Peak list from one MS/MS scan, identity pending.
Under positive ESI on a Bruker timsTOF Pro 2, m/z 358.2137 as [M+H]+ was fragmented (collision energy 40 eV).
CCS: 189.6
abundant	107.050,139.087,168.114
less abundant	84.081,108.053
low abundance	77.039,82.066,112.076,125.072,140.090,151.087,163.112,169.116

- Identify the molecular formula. C20H27N3O3
- SMILES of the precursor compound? Cc1noc(C2CCCN(C(=O)Cc3ccc(OCC(C)C)cc3)C2)n1
